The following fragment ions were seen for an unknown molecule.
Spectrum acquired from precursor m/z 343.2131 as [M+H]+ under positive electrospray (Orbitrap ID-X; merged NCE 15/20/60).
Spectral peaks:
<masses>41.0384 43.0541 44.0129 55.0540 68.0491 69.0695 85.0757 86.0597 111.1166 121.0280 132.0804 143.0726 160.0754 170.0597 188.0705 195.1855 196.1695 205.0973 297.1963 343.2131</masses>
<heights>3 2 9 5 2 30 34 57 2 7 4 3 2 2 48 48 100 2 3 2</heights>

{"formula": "C19H26N4O2", "smiles": "CC1CCCC(NC(=O)CCCn2nnc3ccccc3c2=O)C1C"}
